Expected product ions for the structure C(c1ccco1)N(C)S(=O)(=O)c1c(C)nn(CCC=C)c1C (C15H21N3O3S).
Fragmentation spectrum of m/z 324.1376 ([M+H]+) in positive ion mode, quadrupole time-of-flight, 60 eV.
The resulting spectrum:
# mass/charge  Rel. Int. (%)  assignment
77.039  11
80.050  9  C5H6N+
81.034  54  C5H5O+
95.061  25  C5H7N2+
96.068  24  C5H8N2+
97.075  12  C5H9N2+
109.076  61  C6H9N2+
121.077  11  C7H9N2+
135.092  100  C8H11N2+
149.107  15  C9H13N2+
150.116  36  C9H14N2+
159.023  27
